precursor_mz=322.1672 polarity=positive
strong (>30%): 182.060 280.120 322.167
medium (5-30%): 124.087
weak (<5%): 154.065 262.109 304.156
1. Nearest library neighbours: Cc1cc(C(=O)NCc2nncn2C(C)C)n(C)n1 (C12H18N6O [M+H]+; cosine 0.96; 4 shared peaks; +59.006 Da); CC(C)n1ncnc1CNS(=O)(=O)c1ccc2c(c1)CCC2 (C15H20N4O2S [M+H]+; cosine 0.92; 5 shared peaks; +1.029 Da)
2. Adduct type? [M+H]+
3. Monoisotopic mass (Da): 321.1590
4. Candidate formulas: C10H21ClFN9 (+2.1 ppm), C18H19N5O (+3.0 ppm), C13H25FN3O3P (-5.7 ppm); 25 CHNOPSFCl formulas within 10 ppm
5. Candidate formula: C18H19N5O
6. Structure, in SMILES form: CC(C)n1ncnc1CNC(=O)c1cncc(-c2ccccc2)c1
7. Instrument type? Bruker timsTOF Pro 2
8. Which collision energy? 20 eV
9. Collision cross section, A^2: 187.9
